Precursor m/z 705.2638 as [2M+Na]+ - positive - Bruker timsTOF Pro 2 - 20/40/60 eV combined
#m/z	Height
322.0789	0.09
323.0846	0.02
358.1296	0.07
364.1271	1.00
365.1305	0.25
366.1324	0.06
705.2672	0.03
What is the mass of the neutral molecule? 341.1376. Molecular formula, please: C18H19N3O4.
